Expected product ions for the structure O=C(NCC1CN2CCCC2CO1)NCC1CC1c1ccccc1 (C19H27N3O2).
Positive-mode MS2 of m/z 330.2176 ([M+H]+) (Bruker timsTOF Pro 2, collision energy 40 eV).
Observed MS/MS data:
strong (>30%): 140.108 [C8H14NO+] 183.114 [C9H15N2O2+]
medium (5-30%): 98.097 [C6H12N+] 114.092 [C6H12NO+] 122.097 [C8H12N+] 131.086 [C10H11+] 138.092 [C8H12NO+] 157.134 [C8H17N2O+]
